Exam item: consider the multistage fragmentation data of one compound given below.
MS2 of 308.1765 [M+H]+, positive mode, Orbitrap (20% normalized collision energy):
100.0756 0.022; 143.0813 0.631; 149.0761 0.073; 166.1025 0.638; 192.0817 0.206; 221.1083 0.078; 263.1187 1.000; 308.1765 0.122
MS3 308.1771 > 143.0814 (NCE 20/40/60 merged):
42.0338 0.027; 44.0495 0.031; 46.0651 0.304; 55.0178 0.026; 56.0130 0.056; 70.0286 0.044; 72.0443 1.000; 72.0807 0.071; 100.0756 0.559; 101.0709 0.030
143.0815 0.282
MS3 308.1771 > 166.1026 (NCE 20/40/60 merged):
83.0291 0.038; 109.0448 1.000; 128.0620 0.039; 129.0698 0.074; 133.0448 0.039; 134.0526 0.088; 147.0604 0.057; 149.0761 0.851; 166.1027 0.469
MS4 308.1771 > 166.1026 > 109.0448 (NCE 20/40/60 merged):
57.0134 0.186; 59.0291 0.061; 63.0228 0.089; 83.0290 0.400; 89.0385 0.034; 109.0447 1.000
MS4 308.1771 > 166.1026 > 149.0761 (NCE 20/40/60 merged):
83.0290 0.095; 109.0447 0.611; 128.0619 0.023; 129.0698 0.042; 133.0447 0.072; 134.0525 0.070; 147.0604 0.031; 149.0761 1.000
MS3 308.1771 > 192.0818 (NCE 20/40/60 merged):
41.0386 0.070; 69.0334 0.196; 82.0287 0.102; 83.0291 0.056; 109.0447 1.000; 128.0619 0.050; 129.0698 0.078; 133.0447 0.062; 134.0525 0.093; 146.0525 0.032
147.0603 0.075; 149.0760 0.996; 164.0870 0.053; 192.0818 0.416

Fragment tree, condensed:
C16H23FN3O2+ -(C10H12FN)-> C6H11N2O2+
C16H23FN3O2+ -(C6H10N2O2)-> C10H13FN+ -(C3H7N)-> C7H6F+
C16H23FN3O2+ -(C6H10N2O2)-> C10H13FN+ -(H3N)-> C10H10F+
C16H23FN3O2+ -(C5H12N2O)-> C11H11FNO+
Molecular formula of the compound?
C16H22FN3O2
Structure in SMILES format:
CN(C)C(=O)CCNC(=O)N1CCCC1c1cccc(F)c1
